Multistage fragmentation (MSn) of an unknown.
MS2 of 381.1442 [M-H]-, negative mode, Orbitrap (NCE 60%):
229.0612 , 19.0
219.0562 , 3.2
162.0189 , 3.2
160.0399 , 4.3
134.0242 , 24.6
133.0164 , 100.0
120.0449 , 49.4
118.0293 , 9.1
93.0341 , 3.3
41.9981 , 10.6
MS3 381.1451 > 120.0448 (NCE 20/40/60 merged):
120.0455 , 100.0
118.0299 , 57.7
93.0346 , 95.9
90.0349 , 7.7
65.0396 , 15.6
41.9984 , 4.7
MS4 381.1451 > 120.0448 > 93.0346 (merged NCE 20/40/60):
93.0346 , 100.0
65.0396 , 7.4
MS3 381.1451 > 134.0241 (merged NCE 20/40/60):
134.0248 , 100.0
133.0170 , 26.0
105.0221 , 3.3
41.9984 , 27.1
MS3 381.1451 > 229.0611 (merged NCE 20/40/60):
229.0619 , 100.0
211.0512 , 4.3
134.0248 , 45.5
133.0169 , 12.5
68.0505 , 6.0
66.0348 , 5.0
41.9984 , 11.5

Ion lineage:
C21H21N2O5- -(C14H15NO4)-> C7H6NO- -(CHN)-> C6H5O-
C21H21N2O5- -(C14H17NO3)-> C7H4NO2-
C21H21N2O5- -(C9H12O2)-> C12H9N2O3-
Best-fit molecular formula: C21H22N2O5. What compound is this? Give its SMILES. COc1ccccc1CN(CC1CCCO1)C(=O)c1cccc2[nH]c(=O)oc12.
